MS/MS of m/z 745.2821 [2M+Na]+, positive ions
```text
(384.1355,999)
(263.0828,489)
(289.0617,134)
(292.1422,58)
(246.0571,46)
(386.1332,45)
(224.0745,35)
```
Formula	C18H23N3O3S
Precursor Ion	C36H46N6NaO6S2+
Smiles	c1(C(=O)NC(C)c2ccc(N3CCCS3(=O)=O)cc2)[nH]c(C)cc1C
Instrument	Bruker timsTOF Pro 2
Collision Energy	60 eV
Ccs	255.5
